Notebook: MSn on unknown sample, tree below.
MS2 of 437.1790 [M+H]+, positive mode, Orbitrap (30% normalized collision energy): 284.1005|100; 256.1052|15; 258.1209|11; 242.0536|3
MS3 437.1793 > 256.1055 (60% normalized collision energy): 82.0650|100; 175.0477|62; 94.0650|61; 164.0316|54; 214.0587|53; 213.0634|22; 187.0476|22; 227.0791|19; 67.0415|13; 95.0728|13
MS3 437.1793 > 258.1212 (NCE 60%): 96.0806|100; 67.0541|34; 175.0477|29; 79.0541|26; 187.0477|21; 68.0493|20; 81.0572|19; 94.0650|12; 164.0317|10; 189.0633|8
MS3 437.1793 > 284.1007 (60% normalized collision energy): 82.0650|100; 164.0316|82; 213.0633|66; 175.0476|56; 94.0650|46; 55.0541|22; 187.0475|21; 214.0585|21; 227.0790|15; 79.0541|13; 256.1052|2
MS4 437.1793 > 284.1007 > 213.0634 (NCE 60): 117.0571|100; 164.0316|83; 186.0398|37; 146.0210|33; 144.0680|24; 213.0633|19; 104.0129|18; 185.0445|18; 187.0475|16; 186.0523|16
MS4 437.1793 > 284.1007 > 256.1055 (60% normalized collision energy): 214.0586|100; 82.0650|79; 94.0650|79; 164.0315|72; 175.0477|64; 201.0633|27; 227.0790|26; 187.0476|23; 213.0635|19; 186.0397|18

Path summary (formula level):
C21H24F3N4O3+ -(C9H11NO3)-> C12H13F3N3+
C21H24F3N4O3+ -(C9H9NO3)-> C12H15F3N3+
C21H24F3N4O3+ -(C8H11NO2)-> C13H13F3N3O+ -(C3H5NO)-> C10H8F3N2+
C21H24F3N4O3+ -(C8H11NO2)-> C13H13F3N3O+ -(CO)-> C12H13F3N3+
1. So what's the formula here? C21H23F3N4O3
2. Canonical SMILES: COc1cccc(NC(=O)N2CCC3CN(c4ccc(C(F)(F)F)cn4)CC32)c1OC
